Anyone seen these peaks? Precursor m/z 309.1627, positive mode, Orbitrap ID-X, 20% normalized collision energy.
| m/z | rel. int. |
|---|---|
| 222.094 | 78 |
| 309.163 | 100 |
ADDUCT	[M+H]+
CANDIDATE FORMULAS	C14H26FO4P (+0.5 ppm), C16H24N2O2S (-1.4 ppm), C16H21F5 (-3.0 ppm); 12 CHNOPSFCl formulas within 5 ppm
FORMULA	C16H24N2O2S
FRAGMENTS	222.094 C12H16NOS+
SMILES	O=C(c1ccsc1)N1CCCCC1CCN1CCOCC1
NAME	4-{2-[1-(THIOPHENE-3-CARBONYL)PIPERIDIN-2-YL]ETHYL}MORPHOLINE
